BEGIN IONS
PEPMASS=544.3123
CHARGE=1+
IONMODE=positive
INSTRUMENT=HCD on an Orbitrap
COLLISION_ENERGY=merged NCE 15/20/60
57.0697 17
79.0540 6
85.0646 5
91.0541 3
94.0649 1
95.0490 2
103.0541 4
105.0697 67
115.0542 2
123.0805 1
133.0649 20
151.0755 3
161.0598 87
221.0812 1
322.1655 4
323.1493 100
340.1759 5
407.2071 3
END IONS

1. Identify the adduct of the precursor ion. [M+NH4]+
2. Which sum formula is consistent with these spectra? C27H42O10
3. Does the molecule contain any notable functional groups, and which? ester; alcohol
4. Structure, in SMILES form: CC(=O)OC1CC2C(COC(=O)CC(C)C)=COC(OC(=O)CC(C)C)C2C1(O)COC(=O)CC(C)C
